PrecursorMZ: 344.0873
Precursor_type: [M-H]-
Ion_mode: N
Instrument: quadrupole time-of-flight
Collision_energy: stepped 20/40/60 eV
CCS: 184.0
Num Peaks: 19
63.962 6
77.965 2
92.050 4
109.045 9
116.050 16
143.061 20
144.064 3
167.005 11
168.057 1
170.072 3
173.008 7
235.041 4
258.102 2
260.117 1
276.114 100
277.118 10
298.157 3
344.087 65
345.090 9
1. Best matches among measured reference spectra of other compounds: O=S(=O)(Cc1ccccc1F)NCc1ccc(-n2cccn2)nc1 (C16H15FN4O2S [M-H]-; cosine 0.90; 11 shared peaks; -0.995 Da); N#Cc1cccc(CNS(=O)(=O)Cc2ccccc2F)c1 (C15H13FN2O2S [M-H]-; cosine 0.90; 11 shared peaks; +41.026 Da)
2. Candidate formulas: C17H16FN3O2S (-0.4 ppm), C9H20FN5O4S2 (+1.5 ppm), C19H14F3NO2 (-8.9 ppm), C14H20NO7P (-9.2 ppm); 84 CHNOPSFCl formulas within 10 ppm
3. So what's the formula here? C17H16FN3O2S
4. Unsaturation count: 11
5. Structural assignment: N(Cc1ccccc1-n1ccnc1)S(=O)(=O)Cc1ccccc1F
6. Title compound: 1-(2-fluorophenyl)-N-{[2-(1H-imidazol-1-yl)phenyl]methyl}methanesulfonamide
